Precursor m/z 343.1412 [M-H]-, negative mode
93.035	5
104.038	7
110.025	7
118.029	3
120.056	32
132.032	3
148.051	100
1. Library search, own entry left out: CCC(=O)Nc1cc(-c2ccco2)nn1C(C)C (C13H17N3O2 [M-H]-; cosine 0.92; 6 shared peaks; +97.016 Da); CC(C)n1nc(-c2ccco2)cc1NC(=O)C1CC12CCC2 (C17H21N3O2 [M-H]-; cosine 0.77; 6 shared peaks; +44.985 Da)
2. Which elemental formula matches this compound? C17H20N4O4
3. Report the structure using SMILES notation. N(C(=O)CC1CC(=O)NC(=O)C1)c1cc(-c2ccco2)nn1C(C)C
4. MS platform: Bruker timsTOF Pro 2
5. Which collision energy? 60 eV
6. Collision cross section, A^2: 188.7
